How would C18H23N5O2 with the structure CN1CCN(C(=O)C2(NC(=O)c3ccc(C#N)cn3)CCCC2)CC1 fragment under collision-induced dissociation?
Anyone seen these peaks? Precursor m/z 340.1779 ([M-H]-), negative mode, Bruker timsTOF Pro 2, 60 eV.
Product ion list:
103.030 100 C6H3N2-
141.044 11
218.130 6 C12H16N3O-
CCS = 183.8
